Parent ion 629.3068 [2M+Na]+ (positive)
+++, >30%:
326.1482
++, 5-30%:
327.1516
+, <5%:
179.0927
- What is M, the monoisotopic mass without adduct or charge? 303.1583
- Provide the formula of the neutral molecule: C16H21N3O3
- Formula, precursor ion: C32H42N6NaO6+
- Instrument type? Bruker timsTOF Pro 2
- Energy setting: 60 eV
- Collision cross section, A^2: 237.1
